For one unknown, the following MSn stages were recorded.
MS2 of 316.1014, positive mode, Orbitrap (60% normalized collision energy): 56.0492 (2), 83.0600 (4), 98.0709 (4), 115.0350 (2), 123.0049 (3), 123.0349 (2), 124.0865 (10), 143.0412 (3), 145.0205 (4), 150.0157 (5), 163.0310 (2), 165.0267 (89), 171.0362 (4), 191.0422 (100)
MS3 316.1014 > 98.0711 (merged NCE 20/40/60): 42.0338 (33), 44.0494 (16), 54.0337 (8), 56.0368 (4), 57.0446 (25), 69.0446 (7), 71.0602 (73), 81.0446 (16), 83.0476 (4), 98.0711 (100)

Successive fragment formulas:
C12H13F3N5O2+ -(C8H5F3N2O2)-> C4H8N3+
- What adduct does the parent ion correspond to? [M+H]+
- Anyone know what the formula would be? C12H12F3N5O2
- Assigned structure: CC(C(=O)Nc1cnn(C)c1)n1nc(C(F)(F)F)ccc1=O
